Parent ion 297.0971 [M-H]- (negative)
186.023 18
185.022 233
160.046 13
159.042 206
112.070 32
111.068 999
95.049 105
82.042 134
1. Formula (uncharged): C13H13F3N4O
2. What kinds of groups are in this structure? amide; benzene ring; trifluoromethyl
3. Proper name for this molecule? N-[(5-methyl-1H-1,2,4-triazol-3-yl)methyl]-2-[3-(trifluoromethyl)phenyl]acetamide
4. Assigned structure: Cc1nc(CNC(=O)Cc2cccc(C(F)(F)F)c2)n[nH]1
5. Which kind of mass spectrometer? Bruker timsTOF Pro 2
6. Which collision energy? 40 eV
7. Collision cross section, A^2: 171.4
